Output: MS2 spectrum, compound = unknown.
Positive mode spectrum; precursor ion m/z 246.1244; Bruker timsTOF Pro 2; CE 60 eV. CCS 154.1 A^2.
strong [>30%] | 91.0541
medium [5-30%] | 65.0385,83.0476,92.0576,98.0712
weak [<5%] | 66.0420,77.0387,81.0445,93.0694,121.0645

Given [M+H]+, one obtains M = 246.1244 - 1.0073 = 245.1171 Da.
There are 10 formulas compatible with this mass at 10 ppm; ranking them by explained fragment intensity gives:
C10H16FN3O3 -1.8 ppm, 99%
C13H15N3O2 +2.8 ppm, 99%
C8H16ClN7 +6.3 ppm, 94%
Tied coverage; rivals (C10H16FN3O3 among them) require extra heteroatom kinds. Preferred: C13H15N3O2, +2.8 ppm, RDBE 8.
MS2 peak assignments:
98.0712 C4H8N3+, loss of C9H8O2
91.0541 C7H7+, loss of C6H9N3O2; benzyl/tropylium
81.0445 C4H5N2+, loss of C9H11NO2
65.0385 C5H5+, loss of C8H11N3O2
Putative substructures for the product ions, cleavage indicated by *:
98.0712 *Nc1ccn(C)n1
91.0541 *Cc1ccccc1*
81.0445 *c1ccn(C)n1
Assigned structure COc1ccccc1CC(=O)Nc1ccn(C)n1; molecular formula C13H15N3O2.
